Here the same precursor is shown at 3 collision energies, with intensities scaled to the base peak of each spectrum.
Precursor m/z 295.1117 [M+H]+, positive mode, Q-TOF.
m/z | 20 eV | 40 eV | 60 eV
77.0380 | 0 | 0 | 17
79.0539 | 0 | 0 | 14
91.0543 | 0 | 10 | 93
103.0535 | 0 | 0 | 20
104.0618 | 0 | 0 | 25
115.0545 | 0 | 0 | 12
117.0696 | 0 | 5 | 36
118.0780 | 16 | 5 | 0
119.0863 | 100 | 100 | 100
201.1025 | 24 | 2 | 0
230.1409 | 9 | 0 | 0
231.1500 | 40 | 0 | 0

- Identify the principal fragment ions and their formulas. 119.0863 C9H11+; 118.0780 C9H10+; 117.0696 C9H9+; 104.0618 C8H8+; 103.0535 C8H7+; 91.0543 C7H7+; 77.0380 C6H5+
- Composition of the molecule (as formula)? C14H18N2O3S
- Connectivity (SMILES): Cc1ccc(C)c(CS(=O)(=O)C(C)c2nnc(C)o2)c1
